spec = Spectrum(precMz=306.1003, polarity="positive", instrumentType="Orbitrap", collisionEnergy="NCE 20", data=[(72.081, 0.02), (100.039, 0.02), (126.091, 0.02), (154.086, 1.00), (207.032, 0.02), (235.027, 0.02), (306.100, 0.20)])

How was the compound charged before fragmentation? [M+H]+. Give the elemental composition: C15H16ClN3O2. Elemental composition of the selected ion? C15H17ClN3O2+. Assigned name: 3-(4-chlorophenyl)-5-[3-oxo-3-(1-pyrrolidinyl)propyl]-1,2,4-oxadiazole. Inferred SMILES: O=C(CCc1nc(-c2ccc(Cl)cc2)no1)N1CCCC1.
